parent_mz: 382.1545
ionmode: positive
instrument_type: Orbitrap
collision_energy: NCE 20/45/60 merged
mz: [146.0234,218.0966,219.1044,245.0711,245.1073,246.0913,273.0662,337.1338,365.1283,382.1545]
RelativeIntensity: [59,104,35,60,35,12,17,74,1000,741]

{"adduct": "[M+H]+", "formula": "C24H19N3O2", "smiles": "Cc1ccc(-c2cc(C(=O)Nc3ccccc3C(N)=O)c3ccccc3n2)cc1"}
